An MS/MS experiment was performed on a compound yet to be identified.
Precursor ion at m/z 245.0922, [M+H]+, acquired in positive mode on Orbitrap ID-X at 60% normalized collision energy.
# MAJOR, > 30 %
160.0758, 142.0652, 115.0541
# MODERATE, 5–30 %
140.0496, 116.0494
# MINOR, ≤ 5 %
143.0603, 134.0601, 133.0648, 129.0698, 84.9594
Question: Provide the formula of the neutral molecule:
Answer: C13H12N2O3
Question: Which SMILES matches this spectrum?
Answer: Cc1cc(C(=O)NCC(=O)O)nc2ccccc12
